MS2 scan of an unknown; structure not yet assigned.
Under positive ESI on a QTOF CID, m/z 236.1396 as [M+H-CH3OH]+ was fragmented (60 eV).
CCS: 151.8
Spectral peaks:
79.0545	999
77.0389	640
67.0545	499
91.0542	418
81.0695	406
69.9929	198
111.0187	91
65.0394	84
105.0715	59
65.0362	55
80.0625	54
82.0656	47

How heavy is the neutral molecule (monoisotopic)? 267.1583
m/z 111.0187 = C4H3N2O2+
What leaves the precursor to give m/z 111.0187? C8H15N
Formula: C13H21N3O3
Compound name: N-[(1-methoxycycloheptyl)methyl]-5-methyl-1,2,4-oxadiazole-3-carboxamide
Translate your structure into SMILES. COC1(CNC(=O)c2noc(C)n2)CCCCCC1
